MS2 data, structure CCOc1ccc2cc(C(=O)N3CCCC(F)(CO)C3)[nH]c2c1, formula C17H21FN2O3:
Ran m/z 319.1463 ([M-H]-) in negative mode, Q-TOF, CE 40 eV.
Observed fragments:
BIG PEAKS (above 30% of base peak) at m/z 131.038 [C8H5NO-] 270.101 [C15H14N2O3-].
MID-SIZE PEAKS (5-30%) at m/z 224.097 [C11H13FN2O2-] 240.090 [C14H12N2O2-] 269.094 [C15H13N2O3-].
SMALL PEAKS (below 5%) at m/z 144.045 [C9H6NO-] 157.052 [C10H7NO-] 201.067 [C11H9N2O2-] 239.078 252.091 [C12H13FN2O3-] 253.098 [C15H13N2O2-].
Collision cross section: 178.3
